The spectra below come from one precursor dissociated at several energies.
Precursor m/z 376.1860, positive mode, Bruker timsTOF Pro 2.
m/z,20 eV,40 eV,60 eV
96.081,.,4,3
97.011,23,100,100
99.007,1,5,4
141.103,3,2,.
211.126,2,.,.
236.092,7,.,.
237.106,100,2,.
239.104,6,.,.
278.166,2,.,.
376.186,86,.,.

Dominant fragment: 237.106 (C12H17N2OS+) at low energy, 97.011 (C5H5S+) at high energy.
1. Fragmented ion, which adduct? [M+H]+
2. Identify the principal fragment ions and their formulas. 237.106 C12H17N2OS+, 97.011 C5H5S+
3. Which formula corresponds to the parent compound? C20H26FN3OS
4. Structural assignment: O=C(NCCc1ccccc1F)NCC1CCN(Cc2cccs2)CC1
